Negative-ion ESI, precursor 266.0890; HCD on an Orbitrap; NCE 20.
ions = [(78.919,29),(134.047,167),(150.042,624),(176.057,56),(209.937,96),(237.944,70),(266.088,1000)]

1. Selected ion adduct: [M-H]-
2. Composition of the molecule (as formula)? C10H13N5O4
3. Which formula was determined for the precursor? C10H12N5O4-
4. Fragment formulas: 176.057 C7H6N5O-, 150.042 C5H4N5O-, 134.047 C5H4N5-
